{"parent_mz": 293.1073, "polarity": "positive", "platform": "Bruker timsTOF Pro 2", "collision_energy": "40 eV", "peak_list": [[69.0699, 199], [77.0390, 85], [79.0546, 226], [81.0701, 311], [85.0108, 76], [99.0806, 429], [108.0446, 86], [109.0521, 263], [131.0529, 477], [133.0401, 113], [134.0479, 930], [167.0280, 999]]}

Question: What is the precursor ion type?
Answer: [M+H]+
Question: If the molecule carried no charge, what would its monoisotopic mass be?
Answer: 292.0994
Question: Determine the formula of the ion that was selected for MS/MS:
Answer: C13H17N4O2S+
Question: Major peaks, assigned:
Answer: 131.0529 C6H11OS+; 99.0806 C6H11O+; 81.0701 C6H9+
Question: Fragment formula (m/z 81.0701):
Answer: C6H9+
Question: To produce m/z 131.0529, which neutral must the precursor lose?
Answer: C7H6N4O
Question: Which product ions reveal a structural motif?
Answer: 77.0390 = phenyl
Question: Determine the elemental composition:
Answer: C13H16N4O2S
Question: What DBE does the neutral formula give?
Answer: 8
Question: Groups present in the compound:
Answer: phenol; thioether; benzene ring
Question: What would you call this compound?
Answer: 4-(5-{[(oxan-4-yl)methyl]sulfanyl}-1H-1,2,3,4-tetrazol-1-yl)phenol
Question: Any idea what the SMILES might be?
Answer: n1(-c2ccc(O)cc2)nnnc1SCC1CCOCC1
